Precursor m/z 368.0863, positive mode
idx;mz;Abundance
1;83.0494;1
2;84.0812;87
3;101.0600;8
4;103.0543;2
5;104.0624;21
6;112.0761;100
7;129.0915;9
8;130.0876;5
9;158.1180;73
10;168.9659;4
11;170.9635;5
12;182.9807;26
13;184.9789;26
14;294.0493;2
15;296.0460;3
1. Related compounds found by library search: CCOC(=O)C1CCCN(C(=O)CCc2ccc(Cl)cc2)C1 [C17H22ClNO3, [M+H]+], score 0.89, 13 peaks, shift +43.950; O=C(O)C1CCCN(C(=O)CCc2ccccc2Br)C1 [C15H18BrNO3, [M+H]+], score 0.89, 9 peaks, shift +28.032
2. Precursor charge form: [M+H]+
3. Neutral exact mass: 367.0783
4. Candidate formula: C17H22BrNO3
5. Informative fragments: 84.0812 = tetrahydropyridinium (piperidine type)
6. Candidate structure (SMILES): CCOC(=O)C1CCCN(C(=O)CCc2cccc(Br)c2)C1
7. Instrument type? Bruker timsTOF Pro 2
8. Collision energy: 40 eV
9. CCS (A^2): 169.5
